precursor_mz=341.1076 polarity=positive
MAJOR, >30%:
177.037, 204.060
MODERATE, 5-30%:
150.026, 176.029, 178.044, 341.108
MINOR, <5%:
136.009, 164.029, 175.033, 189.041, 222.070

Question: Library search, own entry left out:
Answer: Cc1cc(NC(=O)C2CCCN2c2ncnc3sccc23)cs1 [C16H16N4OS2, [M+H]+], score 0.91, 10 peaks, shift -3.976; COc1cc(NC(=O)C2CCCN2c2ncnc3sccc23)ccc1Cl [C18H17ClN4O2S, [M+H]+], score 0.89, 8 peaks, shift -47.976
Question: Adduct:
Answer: [M+H]+
Question: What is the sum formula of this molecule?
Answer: C17H16N4O2S
Question: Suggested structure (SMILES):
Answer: O=C(Nc1ccccc1O)C1CCCN1c1ncnc2sccc12
Question: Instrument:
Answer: Bruker timsTOF Pro 2
Question: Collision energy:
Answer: 40 eV
Question: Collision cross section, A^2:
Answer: 181.0
